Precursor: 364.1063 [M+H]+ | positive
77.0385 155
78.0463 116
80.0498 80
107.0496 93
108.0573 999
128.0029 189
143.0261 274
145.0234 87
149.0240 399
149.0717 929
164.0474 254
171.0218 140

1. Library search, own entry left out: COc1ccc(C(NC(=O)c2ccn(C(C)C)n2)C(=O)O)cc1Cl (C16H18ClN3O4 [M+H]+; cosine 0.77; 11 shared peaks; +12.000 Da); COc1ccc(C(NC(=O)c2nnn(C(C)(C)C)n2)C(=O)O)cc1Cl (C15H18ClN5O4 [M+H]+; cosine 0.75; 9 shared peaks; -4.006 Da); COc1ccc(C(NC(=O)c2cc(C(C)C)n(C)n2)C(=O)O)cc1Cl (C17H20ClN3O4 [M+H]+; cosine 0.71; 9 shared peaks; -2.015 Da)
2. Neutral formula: C17H18ClN3O4
3. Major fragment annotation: 149.0717 C8H9N2O+; 149.0240 C8H5O3+; 143.0261 C7H8ClO+
4. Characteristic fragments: 77.0385 = phenyl
5. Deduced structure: COc1ccc(C(NC(=O)c2cc(C3CC3)n(C)n2)C(=O)O)cc1Cl
6. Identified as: 2-(3-chloro-4-methoxyphenyl)-2-[(5-cyclopropyl-1-methyl-1H-pyrazol-3-yl)formamido]acetic acid
7. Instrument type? Bruker timsTOF Pro 2
8. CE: 60 eV
9. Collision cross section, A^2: 190.8
